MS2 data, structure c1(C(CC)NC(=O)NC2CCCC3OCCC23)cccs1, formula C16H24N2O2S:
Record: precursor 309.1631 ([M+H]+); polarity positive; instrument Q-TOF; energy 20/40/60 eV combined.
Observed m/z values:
97.0111=100 [C5H5S+] / 125.0425=88 [C7H9S+] / 309.1637=23 [C16H25N2O2S+] / 142.1236=21 [C8H16NO+] / 185.1292=14 [C9H17N2O2+] / 79.0545=13 [C6H7+] / 107.0862=11 [C8H11+] / 125.0969=9 [C8H13O+] / 91.0546=9 [C7H7+] / 81.0701=7 [C6H9+]
